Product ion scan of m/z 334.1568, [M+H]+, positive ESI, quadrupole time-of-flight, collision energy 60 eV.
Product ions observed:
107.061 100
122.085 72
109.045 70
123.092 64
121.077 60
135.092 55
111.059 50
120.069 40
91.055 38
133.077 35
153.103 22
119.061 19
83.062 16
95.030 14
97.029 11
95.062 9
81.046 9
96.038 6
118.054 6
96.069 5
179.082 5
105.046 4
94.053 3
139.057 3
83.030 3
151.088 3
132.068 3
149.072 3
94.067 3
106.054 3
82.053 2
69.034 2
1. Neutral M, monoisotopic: 333.1489
2. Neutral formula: C17H20FN3O3
3. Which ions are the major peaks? 153.103 C8H13N2O+; 123.092 C7H11N2+; 111.059 C7H8F+; 109.045 C7H6F+; 83.062 C4H7N2+
4. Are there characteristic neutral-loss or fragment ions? 109.045 = fluorobenzyl
5. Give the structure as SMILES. Cn1ccnc1C1OCCC1C(=O)NCc1ccc(CO)c(F)c1
